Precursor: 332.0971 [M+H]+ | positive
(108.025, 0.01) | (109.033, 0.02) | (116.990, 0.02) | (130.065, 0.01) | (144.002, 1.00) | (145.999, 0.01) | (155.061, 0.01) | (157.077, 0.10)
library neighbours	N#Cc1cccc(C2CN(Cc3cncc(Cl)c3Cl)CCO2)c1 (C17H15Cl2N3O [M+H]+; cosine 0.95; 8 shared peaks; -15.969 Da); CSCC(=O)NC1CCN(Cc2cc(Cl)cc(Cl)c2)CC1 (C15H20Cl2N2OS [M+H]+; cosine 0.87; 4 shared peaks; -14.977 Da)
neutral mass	331.0888
candidate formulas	C11H19F2NO6S (-0.9 ppm), C17H15ClFN3O (+3.2 ppm), C11H22FNO5S2 (-7.6 ppm); 65 CHNOPSFCl formulas within 10 ppm
formula	C17H15ClFN3O
fragments	144.002 C6H4ClFN+
smiles	N#Cc1cccc(C2CN(Cc3c(Cl)ccnc3F)CCO2)c1
name	3-{4-[(4-chloro-2-fluoropyridin-3-yl)methyl]morpholin-2-yl}benzonitrile
instrument	Bruker timsTOF Pro 2
collision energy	40 eV
ccs	180.8
